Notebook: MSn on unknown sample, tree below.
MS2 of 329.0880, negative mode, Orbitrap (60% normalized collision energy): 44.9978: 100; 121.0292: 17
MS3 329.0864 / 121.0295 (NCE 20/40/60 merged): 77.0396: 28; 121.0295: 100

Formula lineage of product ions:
C14H17O9-, minus C7H12O7 gives C7H5O2-
{"adduct": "[M+HCOO]-", "formula": "C13H16O7", "class": "Organic oxygen compounds > Organooxygen compounds > Carbohydrates and carbohydrate conjugates", "smiles": "O=C(OC1OC(CO)C(O)C(O)C1O)c1ccccc1", "name": "periplanetin"}
